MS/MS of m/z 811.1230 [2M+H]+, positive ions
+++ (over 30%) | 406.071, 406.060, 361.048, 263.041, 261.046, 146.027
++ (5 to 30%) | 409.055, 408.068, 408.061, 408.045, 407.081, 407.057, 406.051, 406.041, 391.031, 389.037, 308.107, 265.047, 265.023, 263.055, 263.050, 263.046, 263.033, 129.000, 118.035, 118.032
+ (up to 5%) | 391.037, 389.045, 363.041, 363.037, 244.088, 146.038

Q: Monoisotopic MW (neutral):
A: 405.0584
Q: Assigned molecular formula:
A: C15H20ClN3O4S2
Q: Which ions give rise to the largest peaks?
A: 261.046 C10H14ClN2O2S+; 146.027 C5H8NO2S+; 118.032 C4H8NOS+
Q: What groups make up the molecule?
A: amide, sulfonamide, thioether, benzene ring, pyrrolidine, aryl chloride
Q: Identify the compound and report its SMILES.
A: NC(=O)CSCCC(=O)Nc1ccc(Cl)c(S(=O)(=O)N2CCCC2)c1
Q: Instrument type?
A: Bruker timsTOF Pro 2
Q: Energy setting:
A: 40 eV
Q: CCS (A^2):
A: 257.4
